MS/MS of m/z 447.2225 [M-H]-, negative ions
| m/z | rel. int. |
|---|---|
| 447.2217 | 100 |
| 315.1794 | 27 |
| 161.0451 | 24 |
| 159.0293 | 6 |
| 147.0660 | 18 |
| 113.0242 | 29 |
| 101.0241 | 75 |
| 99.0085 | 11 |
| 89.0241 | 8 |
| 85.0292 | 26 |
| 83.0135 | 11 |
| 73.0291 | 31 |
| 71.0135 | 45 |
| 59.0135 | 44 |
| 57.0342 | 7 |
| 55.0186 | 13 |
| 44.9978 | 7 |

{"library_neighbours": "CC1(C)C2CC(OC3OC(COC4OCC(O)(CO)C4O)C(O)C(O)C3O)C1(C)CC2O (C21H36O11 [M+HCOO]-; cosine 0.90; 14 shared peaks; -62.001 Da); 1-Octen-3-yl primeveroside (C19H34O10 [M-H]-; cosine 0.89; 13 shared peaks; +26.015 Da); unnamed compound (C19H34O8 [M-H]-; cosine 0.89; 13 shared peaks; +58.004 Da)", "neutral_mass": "448.2308", "formula": "C21H36O10", "smiles": "CC1(C)C2CCC(COC3OC(COC4OCC(O)(CO)C4O)C(O)C(O)C3O)C1C2", "instrument": "Orbitrap ID-X", "collision_energy": "merged NCE 20/45/60"}
